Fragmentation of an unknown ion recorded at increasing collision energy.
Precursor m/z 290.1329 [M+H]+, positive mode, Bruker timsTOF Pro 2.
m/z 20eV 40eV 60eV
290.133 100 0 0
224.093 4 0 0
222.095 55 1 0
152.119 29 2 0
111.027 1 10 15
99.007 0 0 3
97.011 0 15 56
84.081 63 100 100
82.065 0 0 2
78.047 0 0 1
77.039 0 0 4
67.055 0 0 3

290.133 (C15H20N3OS+) dominates at low energy and 84.081 (C5H10N+) at high energy.
For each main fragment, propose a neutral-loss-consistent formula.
222.095 C12H16NOS+, 152.119 C8H14N3+, 111.027 C6H7S+, 97.011 C5H5S+, 84.081 C5H10N+
Top-ranked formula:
C15H19N3OS
Predicted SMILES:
C1C(n2cccn2)CCCN1C(=O)CCc1ccsc1
